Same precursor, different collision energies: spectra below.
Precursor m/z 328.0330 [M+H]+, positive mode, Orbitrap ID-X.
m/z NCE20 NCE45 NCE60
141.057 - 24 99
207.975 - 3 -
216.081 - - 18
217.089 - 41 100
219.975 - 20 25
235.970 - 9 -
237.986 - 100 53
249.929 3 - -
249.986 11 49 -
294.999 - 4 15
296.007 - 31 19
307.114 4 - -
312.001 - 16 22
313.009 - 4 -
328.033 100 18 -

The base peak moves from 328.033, C17H15BrNO+, at the lowest energy to 217.089, C16H11N+, at the highest.
1. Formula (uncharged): C17H14BrNO
2. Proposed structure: COc1nc2cc(Br)ccc2cc1Cc1ccccc1
3. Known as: 3-benzyl-7-bromo-2-methoxyquinoline
